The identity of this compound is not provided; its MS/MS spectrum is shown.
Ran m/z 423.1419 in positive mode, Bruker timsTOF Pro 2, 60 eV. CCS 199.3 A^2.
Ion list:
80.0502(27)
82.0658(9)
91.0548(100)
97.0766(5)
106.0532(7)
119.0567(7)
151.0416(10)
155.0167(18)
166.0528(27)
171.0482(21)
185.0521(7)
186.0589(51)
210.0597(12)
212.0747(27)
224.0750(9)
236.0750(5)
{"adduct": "[M+H]+", "formula": "C18H20F2N6O2S", "smiles": "Cc1ccc(S(=O)(=O)N2CCC(Nc3ccc4nnc(C(F)F)n4n3)CC2)cc1"}
